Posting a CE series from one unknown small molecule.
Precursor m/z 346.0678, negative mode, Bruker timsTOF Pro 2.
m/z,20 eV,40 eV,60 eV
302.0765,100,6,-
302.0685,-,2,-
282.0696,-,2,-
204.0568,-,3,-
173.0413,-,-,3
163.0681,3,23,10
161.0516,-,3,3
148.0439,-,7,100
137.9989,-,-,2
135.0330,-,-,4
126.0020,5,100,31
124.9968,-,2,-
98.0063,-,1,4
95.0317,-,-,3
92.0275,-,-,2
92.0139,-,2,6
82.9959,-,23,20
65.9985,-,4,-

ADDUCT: [M-H]-
FRAGMENTS: 302.0765 C15H13FN3OS-; 163.0681 C9H8FN2-; 126.0020 C5H4NOS-; 82.9959 C4H3S-
FORMULA: C16H14FN3O3S
SMILES: c1(C(=O)O)ccc(C(=O)NCCc2nc3c(F)cccc3n2C)s1
